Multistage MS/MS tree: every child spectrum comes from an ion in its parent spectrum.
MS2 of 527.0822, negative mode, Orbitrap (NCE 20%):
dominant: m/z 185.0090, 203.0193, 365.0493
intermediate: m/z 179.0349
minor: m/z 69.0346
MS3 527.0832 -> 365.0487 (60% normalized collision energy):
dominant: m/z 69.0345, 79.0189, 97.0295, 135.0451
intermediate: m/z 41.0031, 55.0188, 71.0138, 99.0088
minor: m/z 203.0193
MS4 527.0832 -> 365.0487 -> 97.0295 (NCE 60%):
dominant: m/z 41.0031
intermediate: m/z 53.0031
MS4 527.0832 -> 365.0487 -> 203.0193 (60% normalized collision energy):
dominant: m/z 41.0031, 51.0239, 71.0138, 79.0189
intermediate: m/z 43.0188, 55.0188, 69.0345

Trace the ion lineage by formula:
C25H19O13- -(C9H6O3)-> C16H13O10- -(C11H8O8)-> C5H5O2-
C25H19O13- -(C9H6O3)-> C16H13O10- -(C9H6O3)-> C7H7O7-
1. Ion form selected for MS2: [M-H]-
2. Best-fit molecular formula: C25H20O13
3. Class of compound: Carboxylic acids and derivatives / Tetracarboxylic acids and derivatives
4. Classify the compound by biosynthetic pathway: Shikimates and Phenylpropanoids / Phenylpropanoids (C6-C3)
5. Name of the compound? (2S,3R,4R)-3,4-bis[[(E)-3-(3,4-dihydroxyphenyl)prop-2-enoyl]oxy]-3,4-dihydro-2H-pyran-2,6-dicarboxylic acid
6. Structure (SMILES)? O=C(C=Cc1ccc(O)c(O)c1)OC1C=C(C(=O)O)OC(C(=O)O)C1OC(=O)C=Cc1ccc(O)c(O)c1
7. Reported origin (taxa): Ipomoea batatas
